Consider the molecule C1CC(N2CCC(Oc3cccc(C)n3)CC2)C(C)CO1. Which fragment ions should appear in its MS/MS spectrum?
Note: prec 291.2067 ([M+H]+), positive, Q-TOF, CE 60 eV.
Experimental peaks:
(77.0393) 49, (79.0550) 112, (80.0502) 23, (81.0704) 132, (82.0655) 114, (84.0813) 126, (92.0502) 772, (94.0657) 111, (96.0818) 129, (110.0606) 1000, (162.0923) 37
